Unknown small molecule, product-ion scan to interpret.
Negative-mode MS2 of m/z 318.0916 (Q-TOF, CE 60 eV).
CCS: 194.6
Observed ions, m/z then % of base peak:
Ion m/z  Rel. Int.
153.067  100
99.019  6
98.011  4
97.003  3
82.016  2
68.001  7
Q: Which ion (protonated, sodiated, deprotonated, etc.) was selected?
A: [M-H]-
Q: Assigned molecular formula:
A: C15H17N3O3S
Q: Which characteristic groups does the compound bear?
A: amide, methoxy, benzene ring
Q: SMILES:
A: COc1cccc(-c2nsc(NC(=O)COCC3CC3)n2)c1
